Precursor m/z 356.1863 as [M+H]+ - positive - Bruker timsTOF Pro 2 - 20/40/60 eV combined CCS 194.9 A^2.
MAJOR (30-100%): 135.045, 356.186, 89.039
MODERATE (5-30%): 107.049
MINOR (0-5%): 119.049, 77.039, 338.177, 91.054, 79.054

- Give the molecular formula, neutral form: C21H25NO4
- Predicted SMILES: CCOc1cc2c(cc1OCC)CN(C(=O)c1cccc(CO)c1)CC2
